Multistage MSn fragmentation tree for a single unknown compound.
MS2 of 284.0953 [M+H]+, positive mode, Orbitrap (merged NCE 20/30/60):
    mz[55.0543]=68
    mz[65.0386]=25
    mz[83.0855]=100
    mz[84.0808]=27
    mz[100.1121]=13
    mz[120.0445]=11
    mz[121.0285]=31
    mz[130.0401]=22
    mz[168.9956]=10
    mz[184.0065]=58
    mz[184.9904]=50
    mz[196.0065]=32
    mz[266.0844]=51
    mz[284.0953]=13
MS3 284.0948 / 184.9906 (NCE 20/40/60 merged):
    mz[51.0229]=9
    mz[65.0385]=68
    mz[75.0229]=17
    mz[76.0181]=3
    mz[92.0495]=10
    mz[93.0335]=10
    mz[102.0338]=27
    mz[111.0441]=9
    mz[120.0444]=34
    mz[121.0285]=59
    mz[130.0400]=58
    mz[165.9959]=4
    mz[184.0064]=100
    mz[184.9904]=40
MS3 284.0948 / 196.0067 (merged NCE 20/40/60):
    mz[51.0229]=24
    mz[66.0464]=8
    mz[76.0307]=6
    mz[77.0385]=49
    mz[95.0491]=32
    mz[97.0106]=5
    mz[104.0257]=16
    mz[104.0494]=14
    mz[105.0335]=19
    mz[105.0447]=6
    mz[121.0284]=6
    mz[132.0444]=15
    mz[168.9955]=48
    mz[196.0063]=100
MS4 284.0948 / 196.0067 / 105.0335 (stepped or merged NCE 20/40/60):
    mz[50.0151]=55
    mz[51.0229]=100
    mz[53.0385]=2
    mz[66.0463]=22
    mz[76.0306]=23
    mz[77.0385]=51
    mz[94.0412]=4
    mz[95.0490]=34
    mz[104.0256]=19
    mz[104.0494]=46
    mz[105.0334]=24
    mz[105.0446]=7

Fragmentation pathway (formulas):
C13H18NO4S+, minus C6H13N gives C7H5O4S+
C13H18NO4S+, minus C5H12O gives C8H6NO3S+, minus CHNO2S gives C7H5O+
Molecular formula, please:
C13H17NO4S
What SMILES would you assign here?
CC1CCCCN1S(=O)(=O)c1ccccc1C(=O)O
